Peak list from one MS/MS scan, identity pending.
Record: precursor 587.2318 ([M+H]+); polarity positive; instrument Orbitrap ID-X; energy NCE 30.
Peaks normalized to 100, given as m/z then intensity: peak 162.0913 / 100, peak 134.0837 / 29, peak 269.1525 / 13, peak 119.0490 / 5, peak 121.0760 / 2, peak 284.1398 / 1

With [M+H]+ as the ion type, we get M = 587.2318 - 1.0073 = 586.2245.
Of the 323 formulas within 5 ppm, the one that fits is C32H34N4O5S (-0.8 ppm, RDBE 18).
Annotated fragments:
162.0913 C10H12NO+, loss of C22H23N3O4S
134.0837 C8H10N2+, loss of C24H25N2O5S
119.0490 C8H7O+, loss of C24H28N4O4S
Substructure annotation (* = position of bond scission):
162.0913 *CCNC(=O)c1cccc(C)c1
119.0490 *C(=O)c1cccc(C)c1
Taken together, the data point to Orexin 2 Receptor Agonist (C32H34N4O5S; COc1ccc(-c2cccc(C(=O)N(C)C)c2)cc1S(=O)(=O)Nc1cccc(NCCNC(=O)c2cccc(C)c2)c1).
